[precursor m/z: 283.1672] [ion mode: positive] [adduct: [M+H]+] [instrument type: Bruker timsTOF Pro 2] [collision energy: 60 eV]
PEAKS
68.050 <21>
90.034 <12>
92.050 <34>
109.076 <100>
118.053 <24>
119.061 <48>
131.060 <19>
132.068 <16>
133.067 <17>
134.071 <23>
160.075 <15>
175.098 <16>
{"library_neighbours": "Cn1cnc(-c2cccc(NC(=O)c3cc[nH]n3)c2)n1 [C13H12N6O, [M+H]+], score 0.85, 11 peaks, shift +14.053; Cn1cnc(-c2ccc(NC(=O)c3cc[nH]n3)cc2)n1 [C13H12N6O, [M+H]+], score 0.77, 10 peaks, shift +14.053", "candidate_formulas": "C13H27ClO4 (+0.5 ppm), C15H18N6 (+2.2 ppm), C14H22F4O (-2.7 ppm), C14H23ClN4 (-4.3 ppm), C14H28ClFS (+5.3 ppm); 18 CHNOPSFCl formulas within 10 ppm", "formula": "C15H18N6", "fragments": "175.098 C9H11N4+; 160.075 C8H8N4+; 109.076 C6H9N2+; 92.050 C6H6N+; 90.034 C6H4N+", "smiles": "Cc1n[nH]c(C)c1CNc1cccc(-c2ncn(C)n2)c1"}
